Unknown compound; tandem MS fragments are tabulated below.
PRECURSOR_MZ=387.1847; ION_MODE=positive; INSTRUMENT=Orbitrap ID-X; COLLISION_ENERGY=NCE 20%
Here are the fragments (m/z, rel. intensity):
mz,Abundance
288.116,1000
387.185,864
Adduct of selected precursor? [M+H]+
Q: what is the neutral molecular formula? C20H26N4O2S
What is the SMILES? COCCCNc1c(-c2cccc(C)c2)nc2sc(C(=O)N(C)C)c(C)n12
Identity: 5-[(3-METHOXYPROPYL)AMINO]-N,N,3-TRIMETHYL-6-(3-METHYLPHENYL)IMIDAZO[2,1-B][1,3]THIAZOLE-2-CARBOXAMIDE
